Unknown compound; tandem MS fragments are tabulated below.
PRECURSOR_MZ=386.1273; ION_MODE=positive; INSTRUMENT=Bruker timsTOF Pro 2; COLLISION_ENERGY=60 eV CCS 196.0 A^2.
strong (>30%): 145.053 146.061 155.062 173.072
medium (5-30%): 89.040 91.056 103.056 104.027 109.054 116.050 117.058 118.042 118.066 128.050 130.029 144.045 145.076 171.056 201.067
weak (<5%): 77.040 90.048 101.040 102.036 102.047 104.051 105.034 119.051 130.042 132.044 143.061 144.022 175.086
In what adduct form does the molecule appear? [M+H]+. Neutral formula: C20H20ClN3O3. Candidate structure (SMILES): c12ccccc1c(=O)n(C)nc2CC(=O)Nc1ccc(OC(C)C)c(Cl)c1. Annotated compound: N-[3-chloro-4-(propan-2-yloxy)phenyl]-2-(3-methyl-4-oxo-3,4-dihydrophthalazin-1-yl)acetamide.
